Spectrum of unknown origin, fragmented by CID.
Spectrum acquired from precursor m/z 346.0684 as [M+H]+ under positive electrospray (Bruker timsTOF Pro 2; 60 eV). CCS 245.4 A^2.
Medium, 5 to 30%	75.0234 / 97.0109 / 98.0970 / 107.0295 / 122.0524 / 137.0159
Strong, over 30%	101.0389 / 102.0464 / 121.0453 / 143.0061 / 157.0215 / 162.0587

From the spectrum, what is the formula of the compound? C15H17ClFNO3S
SMILES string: O=C(CCc1ccc(Cl)c(F)c1)N1CC2CS(=O)(=O)CC2C1
